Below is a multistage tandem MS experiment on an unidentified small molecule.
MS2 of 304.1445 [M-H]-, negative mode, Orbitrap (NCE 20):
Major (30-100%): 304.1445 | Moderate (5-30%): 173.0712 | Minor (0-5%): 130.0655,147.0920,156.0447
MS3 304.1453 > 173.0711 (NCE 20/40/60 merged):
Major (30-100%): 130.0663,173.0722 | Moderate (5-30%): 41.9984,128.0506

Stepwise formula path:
C19H18N3O- -(C9H9N)-> C10H9N2O-
Q: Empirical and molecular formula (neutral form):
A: C19H19N3O
Q: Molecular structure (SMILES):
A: Cc1ccc(C=NNC(=O)Cc2c[nH]c3ccccc23)c(C)c1
